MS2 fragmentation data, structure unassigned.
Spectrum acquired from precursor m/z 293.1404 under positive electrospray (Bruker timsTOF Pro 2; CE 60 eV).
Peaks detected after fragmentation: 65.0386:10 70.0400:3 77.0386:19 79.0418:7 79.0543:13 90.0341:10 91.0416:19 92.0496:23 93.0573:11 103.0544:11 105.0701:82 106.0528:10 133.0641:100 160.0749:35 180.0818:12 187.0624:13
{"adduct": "[M+H]+", "neutral_mass": "292.1324", "precursor_ion": "C17H17N4O+", "fragments": "187.0624 C9H7N4O+, 180.0818 C13H10N+, 133.0641 C9H9O+, 105.0701 C8H9+, 92.0496 C6H6N+, 91.0416 C6H5N+, 79.0543 C6H7+, 77.0386 C6H5+", "diagnostic_ions": "77.0386 = phenyl", "formula": "C17H16N4O", "rdbe": "12", "groups": "amide; benzene ring", "smiles": "Cc1ccccc1CC(=O)Nc1cccc(-n2cnnc2)c1"}
